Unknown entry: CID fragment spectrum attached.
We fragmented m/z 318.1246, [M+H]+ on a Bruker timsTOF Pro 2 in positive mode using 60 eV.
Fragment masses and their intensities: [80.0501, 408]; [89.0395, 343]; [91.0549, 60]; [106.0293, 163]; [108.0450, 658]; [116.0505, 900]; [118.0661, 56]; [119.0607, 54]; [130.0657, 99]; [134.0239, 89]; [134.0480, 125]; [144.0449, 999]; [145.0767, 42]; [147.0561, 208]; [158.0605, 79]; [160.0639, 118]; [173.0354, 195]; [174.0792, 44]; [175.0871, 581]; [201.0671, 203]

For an [M+H]+ ion, the uncharged species has mass 318.1246 - 1.0073 = 317.1173 Da.
Mass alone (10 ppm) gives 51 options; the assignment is C19H15N3O2, error +2.8 ppm, RDBE 14.
Explained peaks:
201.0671 C11H9N2O2+, loss of C8H7N
175.0871 C10H11N2O+, loss of C9H5NO
173.0354 C9H5N2O2+, loss of C10H11N
160.0639 C9H8N2O+, loss of C10H8NO
147.0561 C8H7N2O+, loss of C11H9NO
144.0449 C9H6NO+, loss of C10H10N2O
134.0480 C7H6N2O+, loss of C12H10NO
130.0657 C9H8N+, loss of C10H8N2O2; indolylmethyl (quinolinium)
116.0505 C8H6N+, loss of C11H10N2O2
Cleaved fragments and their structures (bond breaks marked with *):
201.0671 *C(=O)Nc1ccc2oc(C3CC3)nc2c1
175.0871 *Nc1ccc2oc(C3CC3)nc2c1
160.0639 *NC(=O)c1c[nH]c2ccccc12
144.0449 *C(=O)c1c[nH]c2ccccc12
Verdict: N-(2-cyclopropyl-1,3-benzoxazol-5-yl)-1H-indole-3-carboxamide, formula C19H15N3O2, SMILES O=C(Nc1ccc2oc(C3CC3)nc2c1)c1c[nH]c2ccccc12.
